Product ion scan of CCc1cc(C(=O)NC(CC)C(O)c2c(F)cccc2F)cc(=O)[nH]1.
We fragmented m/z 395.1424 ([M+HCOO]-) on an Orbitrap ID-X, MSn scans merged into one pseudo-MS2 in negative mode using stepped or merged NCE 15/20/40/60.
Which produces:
masses <- c(93.014, 94.066, 112.040, 113.021, 122.061, 235.108, 329.130, 349.136)
heights <- c(17, 24, 22, 26, 44, 100, 22, 41)
ion <- c("C6H2F-", "C6H8N-", "C5H6NO2-", NA, "C7H8NO-", "C12H15N2O3-", "C18H18FN2O3-", "C18H19F2N2O3-")
